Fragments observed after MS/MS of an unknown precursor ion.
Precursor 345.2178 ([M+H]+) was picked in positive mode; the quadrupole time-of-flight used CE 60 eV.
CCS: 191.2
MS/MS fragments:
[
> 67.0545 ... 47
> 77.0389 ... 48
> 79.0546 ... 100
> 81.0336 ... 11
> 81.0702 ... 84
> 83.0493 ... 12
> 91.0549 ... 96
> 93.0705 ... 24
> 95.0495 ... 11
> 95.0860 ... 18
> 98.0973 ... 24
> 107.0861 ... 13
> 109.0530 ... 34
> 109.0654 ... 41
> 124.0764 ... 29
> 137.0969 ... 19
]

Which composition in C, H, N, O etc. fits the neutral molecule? C20H28N2O3. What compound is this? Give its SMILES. COc1ccccc1NC(=O)CC(C)NC1C2CCOC2C12CCC2.
